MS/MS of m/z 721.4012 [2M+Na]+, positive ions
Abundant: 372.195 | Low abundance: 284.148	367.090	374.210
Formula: C20H28FNO3
Instrument: Bruker timsTOF Pro 2
Collision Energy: 20/40/60 eV combined
Ccs: 264.4
